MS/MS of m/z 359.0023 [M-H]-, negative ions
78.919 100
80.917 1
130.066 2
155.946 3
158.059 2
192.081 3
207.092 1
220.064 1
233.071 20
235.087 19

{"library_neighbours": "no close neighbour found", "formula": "C16H13BrN2O3", "fragments": "235.087 C15H11N2O-; 233.071 C15H9N2O-; 78.919 Br-", "name": "2-(5-bromopyridine-3-carbonyl)-1,2,3,4-tetrahydroisoquinoline-3-carboxylic acid", "smiles": "O=C(O)C1Cc2ccccc2CN1C(=O)c1cncc(Br)c1", "instrument": "Bruker timsTOF Pro 2", "collision_energy": "40 eV", "ccs": "175.9"}
